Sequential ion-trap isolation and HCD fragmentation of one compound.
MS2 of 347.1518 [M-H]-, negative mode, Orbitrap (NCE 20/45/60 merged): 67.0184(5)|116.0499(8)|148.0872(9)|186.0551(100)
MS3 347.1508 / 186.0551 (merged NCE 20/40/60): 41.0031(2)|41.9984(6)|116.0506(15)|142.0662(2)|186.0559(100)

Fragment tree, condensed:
C20H19N4O2-, minus C9H11N3 gives C11H8NO2-
Formula: C20H20N4O2
Smiles: Cc1cc(N2CC3C(=O)N(c4ccccc4)C(=O)C3C2)nc(C2CC2)n1
